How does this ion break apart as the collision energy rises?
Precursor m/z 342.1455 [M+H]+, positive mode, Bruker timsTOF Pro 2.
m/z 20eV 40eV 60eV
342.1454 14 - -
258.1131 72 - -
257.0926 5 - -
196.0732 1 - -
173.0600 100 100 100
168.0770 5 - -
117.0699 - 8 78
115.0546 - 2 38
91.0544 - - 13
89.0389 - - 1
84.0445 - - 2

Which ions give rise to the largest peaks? 258.1131 C15H16NO3+; 173.0600 C11H9O2+; 117.0699 C9H9+; 115.0546 C9H7+
Neutral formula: C18H19N3O4
Suggested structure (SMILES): Cc1nnc(C2COCCN2C(=O)c2cc3cc(C)c(C)cc3o2)o1
